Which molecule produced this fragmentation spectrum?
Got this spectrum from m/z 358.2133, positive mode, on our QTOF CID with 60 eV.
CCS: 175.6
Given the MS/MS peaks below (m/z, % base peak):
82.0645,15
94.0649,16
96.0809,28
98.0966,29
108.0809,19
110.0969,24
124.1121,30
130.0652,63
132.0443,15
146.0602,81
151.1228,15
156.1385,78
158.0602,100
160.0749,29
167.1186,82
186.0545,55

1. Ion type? [M+H]+
2. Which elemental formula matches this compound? C20H27N3O3
3. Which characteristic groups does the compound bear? amide; methoxy; tertiary amine; benzene ring; pyridine; piperidine
4. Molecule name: N-{[1-(2-methoxyethyl)piperidin-4-yl]methyl}-2-(4-oxo-1,4-dihydroquinolin-1-yl)acetamide
5. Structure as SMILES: COCCN1CCC(CNC(=O)Cn2ccc(=O)c3ccccc32)CC1
